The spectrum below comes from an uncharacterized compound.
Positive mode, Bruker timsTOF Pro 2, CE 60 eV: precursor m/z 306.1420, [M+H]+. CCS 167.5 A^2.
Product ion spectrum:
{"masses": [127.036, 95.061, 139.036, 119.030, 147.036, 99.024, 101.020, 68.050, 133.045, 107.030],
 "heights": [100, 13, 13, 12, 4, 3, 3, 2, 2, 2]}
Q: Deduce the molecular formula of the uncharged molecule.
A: C16H17F2N3O
Q: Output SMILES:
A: O=C(NCCc1cn[nH]c1)C1(c2c(F)cccc2F)CCC1
